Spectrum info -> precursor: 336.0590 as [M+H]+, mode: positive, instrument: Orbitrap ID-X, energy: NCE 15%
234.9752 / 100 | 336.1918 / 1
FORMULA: C16H18BrNO2
FRAGMENTS: 234.9752 C11H8BrO+
SMILES: Brc1ccc(-c2ccc(CNCC3CCCO3)o2)cc1
